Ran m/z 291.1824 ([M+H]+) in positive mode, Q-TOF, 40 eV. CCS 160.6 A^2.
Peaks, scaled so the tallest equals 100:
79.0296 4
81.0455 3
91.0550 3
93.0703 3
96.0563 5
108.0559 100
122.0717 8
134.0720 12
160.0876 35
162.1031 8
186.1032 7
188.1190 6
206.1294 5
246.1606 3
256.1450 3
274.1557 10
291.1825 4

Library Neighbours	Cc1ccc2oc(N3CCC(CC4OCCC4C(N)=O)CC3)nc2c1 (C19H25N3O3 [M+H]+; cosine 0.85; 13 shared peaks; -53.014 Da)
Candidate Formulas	C8H22N10S (+0.6 ppm), C13H27N2O3P (-2.8 ppm), C15H22N4O2 (+2.9 ppm), C10H23ClN8 (+5.9 ppm), C10H20F2N8 (-9.6 ppm); 12 CHNOPSFCl formulas within 10 ppm
Formula	C15H22N4O2
Precursor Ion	C15H23N4O2+
Smiles	NC(=O)C1CCOC1CC1CCN(c2ncccn2)CC1
